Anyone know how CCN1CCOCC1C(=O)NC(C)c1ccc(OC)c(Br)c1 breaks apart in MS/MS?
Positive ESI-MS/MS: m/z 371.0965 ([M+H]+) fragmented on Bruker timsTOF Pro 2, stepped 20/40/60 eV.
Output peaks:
abundant (> 30 %) | 114.092; 134.073; 212.991
less abundant (5–30 %) | 91.055; 119.050; 371.097
low abundance (≤ 5 %) | 84.082
